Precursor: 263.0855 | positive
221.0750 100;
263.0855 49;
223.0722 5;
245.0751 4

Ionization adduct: [M+H]+
Neutral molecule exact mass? 262.0776
Which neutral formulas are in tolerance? C8H17F2O5P (+0.2 ppm), C13H14N2O2S (+2.4 ppm), C10H13ClF2N4 (-5.6 ppm); 33 CHNOPSFCl formulas within 10 ppm
Based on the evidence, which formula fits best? C13H14N2O2S
Top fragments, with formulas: 245.0751 C13H13N2OS+, 221.0750 C11H13N2OS+
Can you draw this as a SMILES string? COc1ccc(-c2nc(NC(C)=O)sc2C)cc1
MS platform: Bruker timsTOF Pro 2
Collision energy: 20 eV
Collision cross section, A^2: 159.5
